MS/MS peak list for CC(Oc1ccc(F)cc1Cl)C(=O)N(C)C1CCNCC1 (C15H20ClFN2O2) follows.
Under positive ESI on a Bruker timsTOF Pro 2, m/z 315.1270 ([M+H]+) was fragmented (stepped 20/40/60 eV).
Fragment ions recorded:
# Peak m/z	Abundance
82.066	5
83.073	3
84.081	100
109.045	3
113.107	5
170.142	7
173.017	3
232.054	5
315.128	97
